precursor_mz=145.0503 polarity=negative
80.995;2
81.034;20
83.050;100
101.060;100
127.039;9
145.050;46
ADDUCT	[M-H]-
FORMULA	C6H10O4
FRAGMENTS	101.060 C5H9O2-; 83.050 C5H7O-; 81.034 C5H5O-
NP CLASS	Fatty acids / Fatty Acids and Conjugates
SMILES	O=C(O)CCCCC(=O)O
NAME	adipic acid
REPORTED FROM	Homo sapiens, Arabidopsis thaliana
INSTRUMENT	Orbitrap ID-X, MSn scans merged into one pseudo-MS2
COLLISION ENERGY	stepped or merged NCE 20/30/40/60
